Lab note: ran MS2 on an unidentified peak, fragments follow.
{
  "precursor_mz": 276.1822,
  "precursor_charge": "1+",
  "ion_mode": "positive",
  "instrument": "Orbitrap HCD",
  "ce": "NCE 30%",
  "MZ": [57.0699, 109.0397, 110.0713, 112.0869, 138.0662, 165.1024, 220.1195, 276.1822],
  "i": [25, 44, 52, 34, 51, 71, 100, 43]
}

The [M+H]+ assignment implies a neutral mass of 276.1822 - 1.0073 = 275.1749 Da.
We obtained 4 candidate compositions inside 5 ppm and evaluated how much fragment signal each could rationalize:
C14H21N5O +1.1 ppm, 100%
C14H29NS2 +2.8 ppm, 33%
C11H22FN5O2 -3.0 ppm, 29%
C12H26N3O2P -4.9 ppm, 29%
Anyone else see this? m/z 165.1024 fits C9H13N2O+ from C14H21N5O but nothing from C14H29NS2.
Looks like C14H21N5O is the answer: fragments fit, +1.1 ppm, RDBE 7.
Given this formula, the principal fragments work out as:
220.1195 C10H14N5O+, loss of butene (C4H8)
165.1024 C9H13N2O+, loss of C5H9N3
138.0662 C6H8N3O+, loss of C8H14N2
112.0869 C5H10N3+, loss of C9H12N2O
110.0713 C5H8N3+, loss of C9H14N2O
109.0397 C5H5N2O+, loss of C9H17N3
57.0699 C4H9+, loss of C10H13N5O; butyl cation
Our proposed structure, O=C(c1cnn(CC(C)C)c1C)N(C)c1cnn(C)c1, matches the formula C14H21N5O.
